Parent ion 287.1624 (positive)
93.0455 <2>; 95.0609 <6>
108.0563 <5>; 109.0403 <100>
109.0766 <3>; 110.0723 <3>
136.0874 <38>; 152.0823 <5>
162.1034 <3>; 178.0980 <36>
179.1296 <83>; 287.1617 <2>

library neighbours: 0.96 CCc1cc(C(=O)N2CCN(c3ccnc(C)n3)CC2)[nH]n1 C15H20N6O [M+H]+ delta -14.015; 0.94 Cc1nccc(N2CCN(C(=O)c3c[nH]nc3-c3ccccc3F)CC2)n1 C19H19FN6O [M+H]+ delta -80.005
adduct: [M+H]+
neutral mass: 286.1542
formula: C14H18N6O
fragments: 179.1296 C9H15N4+, 136.0874 C7H10N3+, 109.0403 C5H5N2O+
rdbe: 9
smiles: Cc1cc(C(=O)N2CCN(c3ccnc(C)n3)CC2)[nH]n1
instrument: Bruker timsTOF Pro 2
collision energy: 40 eV
ccs: 173.6
